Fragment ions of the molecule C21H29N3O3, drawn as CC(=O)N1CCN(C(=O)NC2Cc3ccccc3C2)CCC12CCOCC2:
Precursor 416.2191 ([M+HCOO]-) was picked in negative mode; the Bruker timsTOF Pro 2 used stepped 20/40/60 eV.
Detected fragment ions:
416.218 = 0.03
370.214 = 0.98 C21H28N3O3-
211.144 = 1.00 C11H19N2O2-
132.080 = 0.02 C9H10N-
110.061 = 0.09 C6H8NO-
CCS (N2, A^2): 211.5
